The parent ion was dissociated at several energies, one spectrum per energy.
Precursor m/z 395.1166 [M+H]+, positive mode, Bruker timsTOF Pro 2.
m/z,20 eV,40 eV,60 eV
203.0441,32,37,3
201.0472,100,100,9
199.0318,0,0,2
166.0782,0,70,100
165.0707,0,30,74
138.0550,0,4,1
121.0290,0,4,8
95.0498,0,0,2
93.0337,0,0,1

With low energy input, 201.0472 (C13H10Cl+) is the prominent product ion; with high energy input, 166.0782 (C13H10+) is.
{"fragments": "201.0472 C13H10Cl+, 166.0782 C13H10+, 165.0707 C13H9+", "formula": "C22H19ClN2O3", "name": "4-({[(4-chlorophenyl)(phenyl)methyl]carbamoyl}methoxy)benzamide", "smiles": "NC(=O)c1ccc(OCC(=O)NC(c2ccccc2)c2ccc(Cl)cc2)cc1"}
